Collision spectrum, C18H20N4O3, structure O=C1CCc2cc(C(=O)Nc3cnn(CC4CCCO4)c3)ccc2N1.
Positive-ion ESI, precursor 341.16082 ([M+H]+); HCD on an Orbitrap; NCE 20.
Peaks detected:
	m_z: 43.01778; rel: 2; assignment: C2H3O+
	m_z: 67.05404; rel: 3; assignment: C5H7+
	m_z: 85.06456; rel: 14; assignment: C5H9O+
	m_z: 174.05505; rel: 6; assignment: C10H8NO2+
	m_z: 257.10324; rel: 8; assignment: C13H13N4O2+
	m_z: 341.16061; rel: 100; assignment: C18H21N4O3+
